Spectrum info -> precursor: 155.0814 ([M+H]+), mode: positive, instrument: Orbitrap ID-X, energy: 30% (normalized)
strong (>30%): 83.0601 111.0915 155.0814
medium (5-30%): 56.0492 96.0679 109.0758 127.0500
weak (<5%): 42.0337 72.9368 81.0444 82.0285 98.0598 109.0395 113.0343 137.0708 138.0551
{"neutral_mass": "154.0742", "precursor_ion": "C7H11N2O2+", "fragments": "111.0915 C6H11N2+; 109.0758 C6H9N2+; 83.0601 C4H7N2+", "formula": "C7H10N2O2", "rdbe": "4", "smiles": "CCc1nn(C)cc1C(=O)O"}
